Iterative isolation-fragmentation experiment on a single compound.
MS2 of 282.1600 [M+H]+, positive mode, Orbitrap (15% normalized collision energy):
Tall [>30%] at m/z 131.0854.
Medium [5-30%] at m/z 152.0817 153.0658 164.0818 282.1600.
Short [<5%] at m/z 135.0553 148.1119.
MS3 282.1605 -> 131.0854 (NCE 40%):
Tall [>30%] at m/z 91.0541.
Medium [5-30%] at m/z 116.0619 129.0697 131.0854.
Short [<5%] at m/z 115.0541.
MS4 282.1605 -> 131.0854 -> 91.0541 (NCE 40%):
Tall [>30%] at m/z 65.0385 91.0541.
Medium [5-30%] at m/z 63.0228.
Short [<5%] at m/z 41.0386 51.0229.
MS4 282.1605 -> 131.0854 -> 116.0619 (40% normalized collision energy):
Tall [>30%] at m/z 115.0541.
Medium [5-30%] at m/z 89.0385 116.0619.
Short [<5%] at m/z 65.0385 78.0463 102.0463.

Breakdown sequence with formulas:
C17H20N3O+ -(C7H9N3O)-> C10H11+ -(C3H4)-> C7H7+
C17H20N3O+ -(C7H9N3O)-> C10H11+ -(CH3)-> C9H8+
State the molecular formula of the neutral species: C17H19N3O
Putative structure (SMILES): c1c(C(=O)NC(c2ccccc2)C2CC2)n[nH]c1C1CC1
